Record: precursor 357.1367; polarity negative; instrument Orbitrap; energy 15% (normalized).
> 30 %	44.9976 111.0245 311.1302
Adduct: [M+HCOO]-
Neutral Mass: 312.1386
Candidate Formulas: C17H17FN4O (-0.5 ppm), C19H21ClN2 (-2.7 ppm), C20H16N4 (+3.2 ppm), C12H17F5N4 (+3.7 ppm); 19 CHNOPSFCl formulas within 5 ppm
Formula: C17H17FN4O
Precursor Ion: C18H18FN4O3-
Neutral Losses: CH2O2 (formic acid from the adduct) to 311.1302
Rdbe: 11
Smiles: c1cnc(NCCOc2ccc(F)cc2)c2cc(C3CC3)nn12
